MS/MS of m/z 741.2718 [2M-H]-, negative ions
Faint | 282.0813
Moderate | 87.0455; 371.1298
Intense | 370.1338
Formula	C17H25NO6S
Precursor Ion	C34H49N2O12S2-
Fragments	370.1338 C17H24NO6S-, 282.0813 C13H16NO4S-, 87.0455 C4H7O2-
Smiles	COCc1cccc(S(=O)(=O)N2CCC(O)(C(C)(C)C(=O)O)CC2)c1
Instrument	Bruker timsTOF Pro 2
Collision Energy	20/40/60 eV combined
Ccs	260.5
